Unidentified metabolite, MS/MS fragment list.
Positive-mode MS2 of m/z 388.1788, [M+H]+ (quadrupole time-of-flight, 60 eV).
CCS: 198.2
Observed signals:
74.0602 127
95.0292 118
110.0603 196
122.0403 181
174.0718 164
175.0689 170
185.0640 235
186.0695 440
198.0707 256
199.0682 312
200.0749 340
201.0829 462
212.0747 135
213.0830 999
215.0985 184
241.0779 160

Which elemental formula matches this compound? C19H22FN5O3. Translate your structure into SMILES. O=C1CC(CNC(=O)N2CCCO2)C(c2cnn(-c3ccc(F)cc3)c2)N1C.
